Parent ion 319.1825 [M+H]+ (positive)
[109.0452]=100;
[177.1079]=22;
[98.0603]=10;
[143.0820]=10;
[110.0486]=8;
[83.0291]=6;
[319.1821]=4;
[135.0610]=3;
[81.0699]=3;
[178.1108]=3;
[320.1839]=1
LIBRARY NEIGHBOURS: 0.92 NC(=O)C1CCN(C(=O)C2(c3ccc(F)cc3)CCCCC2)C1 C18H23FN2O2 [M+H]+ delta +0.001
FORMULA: C18H23FN2O2
GROUPS: amide; lactam; benzene ring; aryl fluoride
SMILES: CN1C(=O)CCC1C(=O)NC(c1ccc(F)cc1)C1CCCC1
INSTRUMENT: Bruker timsTOF Pro 2
COLLISION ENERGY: stepped 20/40/60 eV
CCS: 183.3
